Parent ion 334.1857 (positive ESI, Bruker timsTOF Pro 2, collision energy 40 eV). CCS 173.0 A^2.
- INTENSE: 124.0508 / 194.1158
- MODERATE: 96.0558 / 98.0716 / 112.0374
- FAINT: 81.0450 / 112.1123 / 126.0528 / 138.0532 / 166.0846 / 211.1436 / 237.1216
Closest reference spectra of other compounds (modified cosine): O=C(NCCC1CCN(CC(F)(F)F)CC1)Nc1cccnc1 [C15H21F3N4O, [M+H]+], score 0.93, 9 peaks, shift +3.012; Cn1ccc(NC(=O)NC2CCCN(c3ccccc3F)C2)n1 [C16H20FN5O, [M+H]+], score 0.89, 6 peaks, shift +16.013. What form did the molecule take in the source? [M+H]+. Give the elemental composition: C14H22F3N5O. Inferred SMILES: N(C(=O)NCCC1CCN(CC(F)(F)F)CC1)c1ccn(C)n1.
